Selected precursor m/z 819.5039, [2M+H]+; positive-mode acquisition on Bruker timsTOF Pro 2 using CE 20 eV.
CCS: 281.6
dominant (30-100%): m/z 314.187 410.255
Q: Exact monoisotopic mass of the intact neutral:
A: 409.2478
Q: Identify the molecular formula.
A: C23H31N5O2
Q: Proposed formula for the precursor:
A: C46H63N10O4+
Q: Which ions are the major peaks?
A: 410.255 C23H32N5O2+, 314.187 C18H24N3O2+
Q: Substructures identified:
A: methoxy; urea; benzene ring; indole; pyrazole
Q: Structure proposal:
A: COc1ccc2[nH]cc(CCNC(=O)N3CCCCCC3c3c(C)n[nH]c3C)c2c1
